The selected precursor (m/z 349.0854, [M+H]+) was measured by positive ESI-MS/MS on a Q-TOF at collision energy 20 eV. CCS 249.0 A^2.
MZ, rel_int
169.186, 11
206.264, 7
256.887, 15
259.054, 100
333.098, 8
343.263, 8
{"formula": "C16H16N2O5S", "fragments": "259.054 C13H11N2O2S+", "smiles": "CN(CCC(=O)O)C(=O)c1csc(-c2ccc3c(c2)OCCO3)n1"}
